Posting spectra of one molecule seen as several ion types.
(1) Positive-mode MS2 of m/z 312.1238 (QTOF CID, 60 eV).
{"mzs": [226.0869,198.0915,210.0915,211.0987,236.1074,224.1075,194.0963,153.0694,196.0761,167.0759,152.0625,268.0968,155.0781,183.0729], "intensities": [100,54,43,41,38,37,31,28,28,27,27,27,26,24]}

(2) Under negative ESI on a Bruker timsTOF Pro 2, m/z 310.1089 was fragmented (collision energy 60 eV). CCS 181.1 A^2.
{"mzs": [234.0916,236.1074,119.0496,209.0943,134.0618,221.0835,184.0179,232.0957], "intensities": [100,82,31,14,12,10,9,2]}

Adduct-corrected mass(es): 311.1165 from 312.1238 as [M+H]+; 311.1162 from 310.1089 as [M-H]-.
Formula	C18H17NO4
Fragments	from the [M+H]+ precursor, 236.1074 C16H14NO+, 226.0869 C14H12NO2+, 224.1075 C15H14NO+, 210.0915 C14H12NO+, 198.0915 C13H12NO+
Name	rac-(2R,3R)-2-[5-(2,3-dihydro-1-benzofuran-7-yl)pyridin-3-yl]oxolane-3-carboxylic acid
Smiles	O=C(O)C1CCOC1c1cncc(-c2cccc3c2OCC3)c1
